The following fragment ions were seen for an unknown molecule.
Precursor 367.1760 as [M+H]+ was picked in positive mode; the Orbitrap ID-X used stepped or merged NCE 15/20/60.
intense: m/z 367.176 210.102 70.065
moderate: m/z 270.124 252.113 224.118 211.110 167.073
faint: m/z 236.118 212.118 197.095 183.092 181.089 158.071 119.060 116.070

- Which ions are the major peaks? 252.113 C15H14N3O+, 236.118 C15H14N3+, 224.118 C14H14N3+, 211.110 C13H13N3+, 210.102 C13H12N3+, 197.095 C12H11N3+, 70.065 C4H8N+
- Empirical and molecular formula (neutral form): C20H22N4O3
- Structure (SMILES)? Cc1nc2c3ccccc3nn2c(C)c1CCC(=O)N1CCCC1C(=O)O
